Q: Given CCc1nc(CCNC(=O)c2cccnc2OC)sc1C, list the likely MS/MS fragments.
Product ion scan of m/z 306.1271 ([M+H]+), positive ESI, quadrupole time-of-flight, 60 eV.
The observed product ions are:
139.0458	100	C7H9NS+
154.0690	83	C8H12NS+
78.0347	65	C5H4N+
136.0400	38	C7H6NO2+
138.0379	25	C7H8NS+
108.0450	15	C6H6NO+
80.0502	15	C5H6N+
97.0113	10	C5H5S+
106.0292	9	C6H4NO+
85.0111	6
101.0425	5
67.0553	3
70.9960	3
93.0219	3	C5H3NO+
99.0273	3
152.0545	3	C8H10NS+
86.0196	2
